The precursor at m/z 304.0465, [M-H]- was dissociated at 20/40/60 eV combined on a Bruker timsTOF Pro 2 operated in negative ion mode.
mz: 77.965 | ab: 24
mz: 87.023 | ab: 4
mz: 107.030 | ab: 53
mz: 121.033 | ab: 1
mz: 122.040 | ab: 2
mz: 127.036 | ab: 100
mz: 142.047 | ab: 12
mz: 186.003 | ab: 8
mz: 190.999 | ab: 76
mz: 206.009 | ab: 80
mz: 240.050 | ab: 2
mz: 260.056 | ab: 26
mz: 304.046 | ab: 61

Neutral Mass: 305.0533
Candidate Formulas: C12H13F2NO4S (+1.4 ppm), C15H15NO2S2 (-2.1 ppm), C7H16FN3O5S2 (+7.3 ppm), C12H8FN5O4 (-7.4 ppm), C8H16ClNO9 (+7.9 ppm); 60 CHNOPSFCl formulas within 10 ppm
Formula: C12H13F2NO4S
Precursor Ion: C12H12F2NO4S-
Smiles: O=S(=O)(NC1CC(C(=O)O)C1)c1cc(F)c(C)cc1F
